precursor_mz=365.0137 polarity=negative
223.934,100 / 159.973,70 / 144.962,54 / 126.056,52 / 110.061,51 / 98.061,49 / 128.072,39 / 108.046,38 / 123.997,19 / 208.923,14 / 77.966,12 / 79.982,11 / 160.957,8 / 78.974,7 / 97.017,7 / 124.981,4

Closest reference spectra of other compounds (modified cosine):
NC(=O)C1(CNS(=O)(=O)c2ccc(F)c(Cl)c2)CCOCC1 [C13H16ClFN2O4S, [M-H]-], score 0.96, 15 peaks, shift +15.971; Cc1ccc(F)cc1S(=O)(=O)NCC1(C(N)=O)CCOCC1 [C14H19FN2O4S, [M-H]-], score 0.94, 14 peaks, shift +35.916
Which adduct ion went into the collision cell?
[M-H]-
From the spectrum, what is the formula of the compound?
C13H16Cl2N2O4S
Exercise: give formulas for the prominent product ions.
223.934 C6H4Cl2NO2S-, 144.962 C6H3Cl2-, 126.056 C6H8NO2-
What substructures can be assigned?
amide; sulfonamide; benzene ring; aryl chloride
Suggested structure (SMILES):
C1CC(CNS(=O)(=O)c2ccc(Cl)c(Cl)c2)(C(N)=O)CCO1
Name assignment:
4-[(3,4-dichlorobenzenesulfonamido)methyl]oxane-4-carboxamide
MS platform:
Bruker timsTOF Pro 2
CE:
60 eV
Collision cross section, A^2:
178.8
